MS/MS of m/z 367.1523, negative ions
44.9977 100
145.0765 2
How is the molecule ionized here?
[M+HCOO]-
Which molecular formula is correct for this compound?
C17H18N6O
Formula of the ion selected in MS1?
C18H19N6O3-
Please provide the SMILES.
c1cnccc1CCNC(=O)NCc1cn(-c2ccccc2)nn1
MS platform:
Orbitrap ID-X
Collision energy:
NCE 20
